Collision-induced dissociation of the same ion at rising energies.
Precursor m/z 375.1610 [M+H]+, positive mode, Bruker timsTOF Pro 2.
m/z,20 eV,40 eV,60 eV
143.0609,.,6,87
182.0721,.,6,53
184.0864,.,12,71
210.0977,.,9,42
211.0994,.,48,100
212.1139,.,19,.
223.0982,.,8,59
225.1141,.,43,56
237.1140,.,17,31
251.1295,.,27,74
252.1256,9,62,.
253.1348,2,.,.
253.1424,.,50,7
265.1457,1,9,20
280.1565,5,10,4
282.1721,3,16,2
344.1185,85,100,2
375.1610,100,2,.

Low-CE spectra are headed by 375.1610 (C17H23N6O2S+); high-CE spectra are headed by 211.0994 (C12H11N4+).
{"fragments": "344.1185 C16H18N5O2S+; 282.1721 C16H20N5+; 265.1457 C16H17N4+; 252.1256 C14H14N5+; 251.1295 C15H15N4+; 237.1140 C14H13N4+; 225.1141 C13H13N4+; 223.0982 C13H11N4+", "formula": "C17H22N6O2S", "smiles": "c1(C)cc2nc(N3CCC(NS(=O)(=O)NC)CC3)c3ccccc3n2n1", "name": "methyl[(1-{2-methylpyrazolo[1,5-a]quinazolin-5-yl}piperidin-4-yl)sulfamoyl]amine"}
